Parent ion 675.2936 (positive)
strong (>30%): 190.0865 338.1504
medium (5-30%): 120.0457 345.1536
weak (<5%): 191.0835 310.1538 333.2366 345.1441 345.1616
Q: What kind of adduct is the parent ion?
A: [2M+H]+
Q: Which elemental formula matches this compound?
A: C19H19N3O3
Q: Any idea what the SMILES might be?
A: CCCC(=O)Nc1ccc(C(=O)N2CC(=O)Nc3ccccc32)cc1
Q: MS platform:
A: Bruker timsTOF Pro 2
Q: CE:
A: stepped 20/40/60 eV
Q: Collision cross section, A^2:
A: 251.0
